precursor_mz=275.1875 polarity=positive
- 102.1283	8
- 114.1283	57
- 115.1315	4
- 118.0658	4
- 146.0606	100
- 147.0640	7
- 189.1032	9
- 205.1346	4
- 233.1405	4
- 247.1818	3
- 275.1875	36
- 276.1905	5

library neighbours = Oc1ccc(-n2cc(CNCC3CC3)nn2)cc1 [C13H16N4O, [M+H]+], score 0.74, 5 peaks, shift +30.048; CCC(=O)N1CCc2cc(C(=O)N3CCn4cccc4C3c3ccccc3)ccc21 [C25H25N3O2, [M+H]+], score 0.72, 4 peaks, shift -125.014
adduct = [M+H]+
formula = C15H22N4O
neutral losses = C3H6 (propene) to 233.1405
smiles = CC(C)N(Cc1cn(-c2ccc(O)cc2)nn1)C(C)C
instrument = Bruker timsTOF Pro 2
collision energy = 20 eV
ccs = 169.9
